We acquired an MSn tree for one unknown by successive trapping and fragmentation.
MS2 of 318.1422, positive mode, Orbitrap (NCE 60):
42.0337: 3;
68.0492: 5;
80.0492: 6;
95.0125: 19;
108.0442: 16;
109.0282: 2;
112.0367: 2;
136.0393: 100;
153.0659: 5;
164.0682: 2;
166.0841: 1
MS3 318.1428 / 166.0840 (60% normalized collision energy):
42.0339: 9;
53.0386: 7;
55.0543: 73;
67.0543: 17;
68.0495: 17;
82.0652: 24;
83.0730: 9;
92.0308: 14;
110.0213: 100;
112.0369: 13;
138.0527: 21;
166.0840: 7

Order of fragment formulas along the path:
C14H19F3N3O2+, minus C7H8N2O2 gives C7H11F3N+
Q: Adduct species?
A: [M+H]+
Q: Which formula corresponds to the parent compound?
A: C14H18F3N3O2
Q: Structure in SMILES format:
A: Cn1cc(C(=O)NC2CCN(CC(F)(F)F)CC2)ccc1=O
